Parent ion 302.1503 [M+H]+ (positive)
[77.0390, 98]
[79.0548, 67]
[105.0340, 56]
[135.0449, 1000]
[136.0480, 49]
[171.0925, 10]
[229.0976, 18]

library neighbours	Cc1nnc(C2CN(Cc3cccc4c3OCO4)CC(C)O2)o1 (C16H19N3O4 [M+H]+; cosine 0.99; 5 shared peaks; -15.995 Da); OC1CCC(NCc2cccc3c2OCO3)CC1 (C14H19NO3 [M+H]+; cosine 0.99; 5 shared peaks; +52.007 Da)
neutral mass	301.1426
formula	C16H19N3O3
smiles	Cn1nccc1C1OCCC1NCc1cccc2c1OCO2
instrument	Bruker timsTOF Pro 2
collision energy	40 eV
ccs	170.2
